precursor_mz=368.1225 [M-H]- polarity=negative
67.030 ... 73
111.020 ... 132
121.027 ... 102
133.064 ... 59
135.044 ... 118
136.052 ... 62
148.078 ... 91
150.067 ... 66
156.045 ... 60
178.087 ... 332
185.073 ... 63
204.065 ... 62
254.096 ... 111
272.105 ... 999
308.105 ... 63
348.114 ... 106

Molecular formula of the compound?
C17H18F3N3O3
Annotated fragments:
272.105 C14H14N3O3-; 178.087 C10H12NO2-; 135.044 C8H7O2-
Which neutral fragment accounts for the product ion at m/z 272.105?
C3H3F3
Candidate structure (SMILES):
O=C(c1cnn(CCC(F)(F)F)c1)N1CCOC(c2cccc(O)c2)C1
Which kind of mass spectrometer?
Bruker timsTOF Pro 2
Which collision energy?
40 eV
Collision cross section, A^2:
189.2
